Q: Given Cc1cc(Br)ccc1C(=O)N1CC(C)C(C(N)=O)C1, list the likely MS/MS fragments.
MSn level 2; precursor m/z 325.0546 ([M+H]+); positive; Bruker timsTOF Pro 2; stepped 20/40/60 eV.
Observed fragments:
Major [above 30% of base peak]: [168.965	196.960]
Moderate [5-30%]: [89.040	90.047	325.055]
